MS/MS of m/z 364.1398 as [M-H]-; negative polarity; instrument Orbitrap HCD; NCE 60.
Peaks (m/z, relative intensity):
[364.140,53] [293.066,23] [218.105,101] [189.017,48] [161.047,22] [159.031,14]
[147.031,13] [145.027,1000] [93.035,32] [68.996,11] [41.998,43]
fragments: 218.105 C10H12N5O-; 145.027 C7H4F3-; 41.998 CNO-
formula: C17H18F3N5O
smiles: c1nc(N2CCN(C)CC2)ncc1NC(=O)c1ccc(C(F)(F)F)cc1
